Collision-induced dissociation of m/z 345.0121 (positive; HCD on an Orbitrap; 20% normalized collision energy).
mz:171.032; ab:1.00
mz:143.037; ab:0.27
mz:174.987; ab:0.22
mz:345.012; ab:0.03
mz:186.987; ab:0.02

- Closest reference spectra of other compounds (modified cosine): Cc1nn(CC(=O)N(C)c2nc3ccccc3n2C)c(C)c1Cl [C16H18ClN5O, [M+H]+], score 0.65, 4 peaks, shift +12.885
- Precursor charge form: [M+H]+
- Which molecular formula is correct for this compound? C12H14BrClN4O
- Report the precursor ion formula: C12H15BrClN4O+
- Compound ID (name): 4-bromo-1-[(4-chloro-3,5-dimethyl-1H-pyrazol-1-yl)acetyl]-3,5-dimethyl-1H-pyrazole
- SMILES: Cc1nn(CC(=O)n2nc(C)c(Br)c2C)c(C)c1Cl
